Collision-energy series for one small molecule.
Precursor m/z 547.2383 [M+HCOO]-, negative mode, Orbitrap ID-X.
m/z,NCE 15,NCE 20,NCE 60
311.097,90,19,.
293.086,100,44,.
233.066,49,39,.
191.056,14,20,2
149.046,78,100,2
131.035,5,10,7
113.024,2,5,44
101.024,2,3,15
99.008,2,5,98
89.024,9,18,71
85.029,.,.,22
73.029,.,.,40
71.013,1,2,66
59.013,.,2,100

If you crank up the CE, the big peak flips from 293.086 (C11H17O9-) to 59.013 (C2H3O2-).
{"fragments": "311.097 C11H19O10-; 293.086 C11H17O9-; 233.066 C9H13O7-; 191.056 C7H11O6-; 149.046 C5H9O5-; 131.035 C5H7O4-; 113.024 C5H5O3-; 101.024 C4H5O3-", "formula": "C24H38O11", "smiles": "CC1(C)CC(=O)C=C(C)C1C=CC(C)OC1OC(CO)C(O)C(O)C1OC1OCC(O)(CO)C1O", "name": "Salvionoside B"}
